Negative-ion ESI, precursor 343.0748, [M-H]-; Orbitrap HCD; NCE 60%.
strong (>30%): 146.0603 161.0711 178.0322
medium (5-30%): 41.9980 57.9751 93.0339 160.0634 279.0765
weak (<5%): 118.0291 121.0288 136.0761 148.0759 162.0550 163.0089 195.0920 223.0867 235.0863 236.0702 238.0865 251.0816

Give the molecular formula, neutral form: C17H16N2O4S. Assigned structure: C(=S)(NC(=O)c1ccc2c(c1)OCO2)Nc1cc(C)cc(C)c1O. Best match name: N-[(2-hydroxy-3,5-dimethylphenyl)carbamothioyl]-1,3-benzodioxole-5-carboxamide.
